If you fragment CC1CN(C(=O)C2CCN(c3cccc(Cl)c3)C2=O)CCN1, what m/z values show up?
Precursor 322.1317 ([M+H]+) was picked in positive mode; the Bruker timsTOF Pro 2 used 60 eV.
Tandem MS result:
84.081 <11> "C5H10N+"
101.108 <15> "C5H13N2+"
111.000 <66> "C6H4Cl+"
117.058 <11> "C8H7N+"
130.066 <87> "C9H8N+"
131.073 <46> "C9H9N+"
138.011 <100> "C7H5ClN+"
166.043 <35> "C9H9ClN+"
187.064 <7>
194.037 <27> "C10H9ClNO+"
221.048 <26> "C11H10ClN2O+"
222.032 <18> "C11H9ClNO2+"
CCS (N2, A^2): 177.8
